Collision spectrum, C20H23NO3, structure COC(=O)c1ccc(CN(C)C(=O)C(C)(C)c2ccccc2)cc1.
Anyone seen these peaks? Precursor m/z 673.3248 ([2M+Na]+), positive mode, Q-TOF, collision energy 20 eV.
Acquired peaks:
348.1553 100 C20H23NNaO3+
70.0669 11 C4H8N+
183.0998 11
134.0351 8 C8H6O2+
CCS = 242.3
